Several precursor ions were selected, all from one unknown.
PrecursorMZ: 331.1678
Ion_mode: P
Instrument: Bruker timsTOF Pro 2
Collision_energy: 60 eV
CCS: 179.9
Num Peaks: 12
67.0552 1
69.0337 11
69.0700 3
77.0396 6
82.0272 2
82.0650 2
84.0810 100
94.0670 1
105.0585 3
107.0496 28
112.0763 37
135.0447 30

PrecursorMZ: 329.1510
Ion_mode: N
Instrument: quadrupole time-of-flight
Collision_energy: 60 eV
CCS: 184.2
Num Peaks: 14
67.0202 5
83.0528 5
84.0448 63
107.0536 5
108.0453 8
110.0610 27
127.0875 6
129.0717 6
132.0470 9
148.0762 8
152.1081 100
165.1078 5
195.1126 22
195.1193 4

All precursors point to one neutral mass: 330.1605 from 331.1678 as [M+H]+, 330.1583 from 329.1510 as [M-H]-.
Molecular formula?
C18H22N2O4
Key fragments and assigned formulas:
from the [M-H]- precursor, 152.1081 C9H14NO-; 148.0762 C9H10NO-; 132.0470 C8H6NO-; 110.0610 C6H8NO-; 84.0448 C4H6NO-
What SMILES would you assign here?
O=C(O)c1ccc(CNC(=O)C2CCCN(C(=O)C3CC3)C2)cc1
Exam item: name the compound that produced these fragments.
4-{[(1-cyclopropanecarbonylpiperidin-3-yl)formamido]methyl}benzoic acid
